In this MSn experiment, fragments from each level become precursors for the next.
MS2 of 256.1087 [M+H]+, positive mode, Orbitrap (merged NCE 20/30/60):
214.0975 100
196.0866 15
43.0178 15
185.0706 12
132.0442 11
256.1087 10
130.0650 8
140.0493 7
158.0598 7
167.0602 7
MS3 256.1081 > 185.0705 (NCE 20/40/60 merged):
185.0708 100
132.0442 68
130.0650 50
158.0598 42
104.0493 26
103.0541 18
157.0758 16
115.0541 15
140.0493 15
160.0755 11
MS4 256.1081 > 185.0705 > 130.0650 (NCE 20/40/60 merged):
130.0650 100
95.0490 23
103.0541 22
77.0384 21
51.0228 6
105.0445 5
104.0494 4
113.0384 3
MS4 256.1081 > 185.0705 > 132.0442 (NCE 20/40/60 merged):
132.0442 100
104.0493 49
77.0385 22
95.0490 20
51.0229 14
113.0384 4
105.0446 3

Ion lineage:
C14H14N3O2+ -(C3H5NO)-> C11H9N2O+ -(C2HNO)-> C9H8N+
C14H14N3O2+ -(C3H5NO)-> C11H9N2O+ -(C3H3N)-> C8H6NO+
1. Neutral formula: C14H13N3O2
2. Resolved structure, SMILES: CC(=O)N1CC(C#N)C2(C1)C(=O)Nc1ccccc12
